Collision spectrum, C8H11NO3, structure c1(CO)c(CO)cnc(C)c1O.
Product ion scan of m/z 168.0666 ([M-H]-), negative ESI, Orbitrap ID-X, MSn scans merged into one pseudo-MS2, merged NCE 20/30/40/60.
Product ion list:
FAINT (0-5%): m/z 135.0321 [C7H5NO2-], 122.0245 [C6H4NO2-], 120.0451 [C7H6NO-], 92.0502 [C6H6N-]
MODERATE (5-30%): m/z 168.0656 [C8H10NO3-], 166.0500, 138.0555 [C7H8NO2-], 121.0529 [C7H7NO-], 107.0374 [C6H5NO-]
INTENSE (30-100%): m/z 150.0554 [C8H8NO2-], 122.0608 [C7H8NO-], 108.0452 [C6H6NO-]
